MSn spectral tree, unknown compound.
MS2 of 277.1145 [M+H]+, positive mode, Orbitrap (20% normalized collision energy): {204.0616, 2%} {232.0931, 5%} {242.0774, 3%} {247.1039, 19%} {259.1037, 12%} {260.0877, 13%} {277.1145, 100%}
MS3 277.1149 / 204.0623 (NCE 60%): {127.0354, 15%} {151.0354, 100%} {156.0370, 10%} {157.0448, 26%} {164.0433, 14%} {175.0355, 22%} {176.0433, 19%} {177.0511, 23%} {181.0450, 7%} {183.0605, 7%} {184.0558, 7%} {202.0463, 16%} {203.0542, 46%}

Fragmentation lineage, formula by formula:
C15H15F2N2O+, minus C3H7NO gives C12H8F2N+
{"formula": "C15H14F2N2O", "smiles": "NC1CCOC1c1cncc(-c2cc(F)cc(F)c2)c1"}
